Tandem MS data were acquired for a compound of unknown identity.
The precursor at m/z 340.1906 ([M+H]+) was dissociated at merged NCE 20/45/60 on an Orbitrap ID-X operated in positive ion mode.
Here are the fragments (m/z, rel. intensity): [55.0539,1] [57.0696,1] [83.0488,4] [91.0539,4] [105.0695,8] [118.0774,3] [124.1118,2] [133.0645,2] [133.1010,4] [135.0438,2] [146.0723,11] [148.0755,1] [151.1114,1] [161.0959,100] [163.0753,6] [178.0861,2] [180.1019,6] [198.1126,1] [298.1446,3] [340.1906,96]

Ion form [M+H]+; neutral M computed as 340.1906 - 1.0073 = 339.1833.
My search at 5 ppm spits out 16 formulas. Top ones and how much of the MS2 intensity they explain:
C21H25NO3 -0.4 ppm, 100%
C15H26N5O2P +2.7 ppm, 98%
C18H26FNO4 -3.7 ppm, 100%
C14H22FN7O2 +4.2 ppm, 98%
Equal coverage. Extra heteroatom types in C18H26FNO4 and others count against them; C21H25NO3 stands (-0.4 ppm, RDBE 10).
Peak-by-peak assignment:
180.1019 C10H14NO2+, loss of C11H12O
163.0753 C10H11O2+, loss of C11H15NO
161.0959 C11H13O+, loss of C10H13NO2
146.0723 C10H10O+, loss of C11H16NO2
105.0695 C8H9+, loss of C13H17NO3
Which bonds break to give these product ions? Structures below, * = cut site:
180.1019 *Nc1cc2c(cc1CCC)OCO2
163.0753 *c1cc2c(cc1CCC)OCO2
161.0959 *C(=O)c1ccc(C(C)(C)C)cc1
Formula C21H25NO3 - structure CCCc1cc2c(cc1NC(=O)c1ccc(C(C)(C)C)cc1)OCO2.
Alternative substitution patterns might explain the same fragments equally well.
